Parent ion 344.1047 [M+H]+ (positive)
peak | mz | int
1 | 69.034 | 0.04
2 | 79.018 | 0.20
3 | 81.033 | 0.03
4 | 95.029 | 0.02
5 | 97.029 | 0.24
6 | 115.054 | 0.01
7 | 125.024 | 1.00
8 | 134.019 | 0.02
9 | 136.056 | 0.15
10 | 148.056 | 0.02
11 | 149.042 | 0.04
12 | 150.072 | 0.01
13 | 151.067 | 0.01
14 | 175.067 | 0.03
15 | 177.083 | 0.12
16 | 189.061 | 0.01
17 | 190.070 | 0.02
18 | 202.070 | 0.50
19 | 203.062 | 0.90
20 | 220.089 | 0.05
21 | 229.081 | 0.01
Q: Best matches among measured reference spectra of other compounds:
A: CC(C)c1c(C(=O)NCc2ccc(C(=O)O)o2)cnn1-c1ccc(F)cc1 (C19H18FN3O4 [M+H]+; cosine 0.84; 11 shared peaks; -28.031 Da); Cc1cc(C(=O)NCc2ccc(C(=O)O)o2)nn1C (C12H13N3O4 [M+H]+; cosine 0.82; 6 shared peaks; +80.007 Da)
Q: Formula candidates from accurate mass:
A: C9H16ClF2N7O3 (+0.9 ppm), C17H14FN3O4 (+1.7 ppm), C15H16F3N3OS (+2.3 ppm), C14H27Cl2NS2 (+3.6 ppm), C15H19F2N3S2 (-4.1 ppm); 79 CHNOPSFCl formulas within 10 ppm
Q: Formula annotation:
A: C17H14FN3O4
Q: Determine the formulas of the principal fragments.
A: 220.089 C11H11FN3O+; 203.062 C11H8FN2O+; 177.083 C10H10FN2+; 125.024 C6H5O3+; 97.029 C5H5O2+; 81.033 C5H5O+; 79.018 C5H3O+; 69.034 C4H5O+
Q: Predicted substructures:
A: carboxylic acid, amide, benzene ring, furan, pyrazole, aryl fluoride
Q: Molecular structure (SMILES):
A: Cc1c(C(=O)NCc2ccc(C(=O)O)o2)cnn1-c1ccc(F)cc1
Q: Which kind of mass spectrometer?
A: Bruker timsTOF Pro 2
Q: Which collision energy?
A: 40 eV
Q: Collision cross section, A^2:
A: 179.5
